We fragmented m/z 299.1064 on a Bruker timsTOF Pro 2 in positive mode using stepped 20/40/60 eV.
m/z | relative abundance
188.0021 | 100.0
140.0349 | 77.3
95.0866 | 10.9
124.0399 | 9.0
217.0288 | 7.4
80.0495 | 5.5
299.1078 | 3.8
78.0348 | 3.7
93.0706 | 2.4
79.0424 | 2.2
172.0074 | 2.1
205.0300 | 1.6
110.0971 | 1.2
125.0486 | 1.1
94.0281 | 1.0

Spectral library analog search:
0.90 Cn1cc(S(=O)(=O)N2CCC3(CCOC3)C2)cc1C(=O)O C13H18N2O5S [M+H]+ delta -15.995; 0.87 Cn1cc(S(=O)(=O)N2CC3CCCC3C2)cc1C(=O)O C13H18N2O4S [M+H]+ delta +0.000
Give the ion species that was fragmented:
[M+H]+
What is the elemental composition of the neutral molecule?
C13H18N2O4S
What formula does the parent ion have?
C13H19N2O4S+
Note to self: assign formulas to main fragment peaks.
188.0021 C6H6NO4S+, 124.0399 C6H6NO2+, 95.0866 C7H11+
Structure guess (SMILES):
c1c(S(=O)(=O)NCC2CC=CCC2)cc(C(=O)O)n1C
Common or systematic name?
4-{[(cyclohex-3-en-1-yl)methyl]sulfamoyl}-1-methyl-1H-pyrrole-2-carboxylic acid
